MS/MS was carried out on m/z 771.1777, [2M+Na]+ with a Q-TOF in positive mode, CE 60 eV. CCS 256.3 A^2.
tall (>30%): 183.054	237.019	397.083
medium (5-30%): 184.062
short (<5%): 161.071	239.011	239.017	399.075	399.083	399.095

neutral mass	374.0936
formula	C18H18N2O5S
precursor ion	C36H36N4NaO10S2+
groups	carboxylic acid; lactam; aniline nitrogen; sulfonamide; benzene ring
smiles	N1(C)C(=O)CN(S(=O)(=O)c2cc(C(=O)O)cc(C)c2C)c2ccccc21
